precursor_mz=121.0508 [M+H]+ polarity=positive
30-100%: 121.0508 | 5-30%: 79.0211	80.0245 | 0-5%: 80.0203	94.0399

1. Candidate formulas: C5H4N4 (-0.6 ppm)
2. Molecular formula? C5H4N4
3. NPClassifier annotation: Alkaloids / Pseudoalkaloids / Purine alkaloids
4. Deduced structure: c1ncc2[nH]cnc2n1
5. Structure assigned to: Purine
6. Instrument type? Orbitrap ID-X
7. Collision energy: 20% (normalized)
